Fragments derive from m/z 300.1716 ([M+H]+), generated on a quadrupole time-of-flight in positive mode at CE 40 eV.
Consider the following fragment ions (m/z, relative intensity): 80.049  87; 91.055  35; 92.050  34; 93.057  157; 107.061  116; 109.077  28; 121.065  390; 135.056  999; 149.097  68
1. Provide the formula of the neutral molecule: C17H21N3O2
2. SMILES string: COc1cccc(CC(C)NC(=O)NCc2ccncc2)c1
